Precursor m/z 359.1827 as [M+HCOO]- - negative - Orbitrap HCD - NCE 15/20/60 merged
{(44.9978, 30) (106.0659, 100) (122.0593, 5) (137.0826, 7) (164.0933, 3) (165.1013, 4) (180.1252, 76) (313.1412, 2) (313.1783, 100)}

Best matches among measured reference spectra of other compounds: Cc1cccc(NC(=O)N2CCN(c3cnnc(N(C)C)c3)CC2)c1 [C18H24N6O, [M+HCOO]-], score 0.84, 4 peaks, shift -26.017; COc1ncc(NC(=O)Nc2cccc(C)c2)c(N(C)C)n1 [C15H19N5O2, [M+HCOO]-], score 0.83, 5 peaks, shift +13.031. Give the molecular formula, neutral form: C16H22N6O. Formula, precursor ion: C17H23N6O3-. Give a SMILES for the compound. Cc1ccccc1NC(=O)Nc1cnc(N(C)C)nc1N(C)C.
